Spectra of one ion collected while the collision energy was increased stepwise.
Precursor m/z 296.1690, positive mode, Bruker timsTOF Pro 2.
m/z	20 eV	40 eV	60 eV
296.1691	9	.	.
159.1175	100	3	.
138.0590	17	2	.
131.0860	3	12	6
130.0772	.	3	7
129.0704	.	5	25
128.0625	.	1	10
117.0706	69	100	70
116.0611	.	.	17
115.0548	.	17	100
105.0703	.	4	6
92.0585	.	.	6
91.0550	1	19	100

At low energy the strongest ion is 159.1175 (C12H15+), but at high energy 115.0548 (C9H7+) outgrows it.
Adduct	[M+H]+
Formula	C16H25NO2S
Smiles	CCS(=O)(=O)CCNC1CC(c2ccccc2)C1(C)C
